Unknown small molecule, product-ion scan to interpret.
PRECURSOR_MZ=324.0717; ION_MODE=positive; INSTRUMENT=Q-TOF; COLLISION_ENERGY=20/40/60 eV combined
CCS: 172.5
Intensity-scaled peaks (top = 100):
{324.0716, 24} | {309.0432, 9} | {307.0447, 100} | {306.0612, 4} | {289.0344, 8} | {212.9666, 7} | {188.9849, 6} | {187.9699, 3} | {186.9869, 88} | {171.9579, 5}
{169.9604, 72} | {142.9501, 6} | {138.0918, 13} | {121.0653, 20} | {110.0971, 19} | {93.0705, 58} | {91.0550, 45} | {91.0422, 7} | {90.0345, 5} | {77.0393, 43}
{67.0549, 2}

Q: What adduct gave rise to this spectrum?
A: [M+H]+
Q: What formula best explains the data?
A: C14H18BrN3O
Q: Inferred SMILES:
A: NC1CC2CC(C(=O)NCc3ccc(Br)cn3)CC12
Q: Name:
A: rac-(1R,5R,6S)-6-amino-N-[(5-bromopyridin-2-yl)methyl]bicyclo[3.2.0]heptane-3-carboxamide
